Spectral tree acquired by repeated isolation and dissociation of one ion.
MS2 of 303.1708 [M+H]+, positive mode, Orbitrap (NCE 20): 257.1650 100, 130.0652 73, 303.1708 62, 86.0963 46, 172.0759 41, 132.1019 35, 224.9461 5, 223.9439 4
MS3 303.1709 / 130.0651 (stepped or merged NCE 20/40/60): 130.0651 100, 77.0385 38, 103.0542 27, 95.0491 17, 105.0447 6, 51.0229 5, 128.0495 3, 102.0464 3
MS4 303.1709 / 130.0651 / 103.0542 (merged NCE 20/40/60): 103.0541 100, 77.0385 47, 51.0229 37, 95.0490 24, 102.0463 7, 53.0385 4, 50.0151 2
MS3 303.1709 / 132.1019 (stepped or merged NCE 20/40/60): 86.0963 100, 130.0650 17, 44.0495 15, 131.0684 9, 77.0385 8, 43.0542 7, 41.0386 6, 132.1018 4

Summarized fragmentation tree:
C17H23N2O3+, minus C8H15NO3 gives C9H8N+, minus CHN gives C8H7+
C17H23N2O3+, minus C11H9NO gives C6H14NO2+
MolecularFormula:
C17H22N2O3
Which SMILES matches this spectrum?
CC(C)CC(NC(=O)CCn1ccc2ccccc21)C(=O)O
